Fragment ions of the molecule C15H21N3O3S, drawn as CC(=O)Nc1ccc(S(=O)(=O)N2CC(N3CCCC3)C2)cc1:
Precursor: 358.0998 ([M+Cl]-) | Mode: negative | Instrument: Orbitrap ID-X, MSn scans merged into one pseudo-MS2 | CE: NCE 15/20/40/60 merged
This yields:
133.053 = 100 / 322.123 = 54 / 149.048 = 35 / 197.015 = 27 / 225.033 = 22 / 358.101 = 13 / 92.051 = 8 / 134.025 = 8 / 41.998 = 7 / 118.030 = 3 / 91.043 = 3 / 44.998 = 3 / 106.030 = 3 / 122.025 = 3 / 198.023 = 3 / 77.966 = 2 / 78.035 = 2
